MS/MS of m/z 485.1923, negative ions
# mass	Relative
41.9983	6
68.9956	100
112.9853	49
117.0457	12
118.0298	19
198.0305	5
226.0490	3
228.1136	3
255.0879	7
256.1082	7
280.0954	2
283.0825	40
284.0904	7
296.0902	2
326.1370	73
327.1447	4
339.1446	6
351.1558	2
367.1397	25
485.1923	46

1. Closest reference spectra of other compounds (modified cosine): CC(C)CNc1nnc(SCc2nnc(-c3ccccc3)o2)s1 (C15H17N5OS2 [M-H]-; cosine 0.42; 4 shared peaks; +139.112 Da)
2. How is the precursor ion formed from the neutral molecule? [M-H]-
3. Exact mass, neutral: 486.2016
4. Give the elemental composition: C26H26N6O4
5. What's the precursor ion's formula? C26H25N6O4-
6. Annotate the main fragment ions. 367.1397 C19H19N4O4-; 283.0825 C14H11N4O3-; 255.0879 C13H11N4O2-; 118.0298 C7H4NO-; 117.0457 C7H5N2-
7. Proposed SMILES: CCCn1c(=O)c2[nH]c(-c3ccc(OCC(=O)Nc4ccc(C#N)cc4)cc3)nc2n(CCC)c1=O
8. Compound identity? N-(4-cyanophenyl)-2-[4-(2,6-dioxo-1,3-dipropyl-9H-purin-8-yl)phenoxy]acetamide
9. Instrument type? Orbitrap ID-X, MSn scans merged into one pseudo-MS2
10. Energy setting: stepped or merged NCE 20/30/40/60
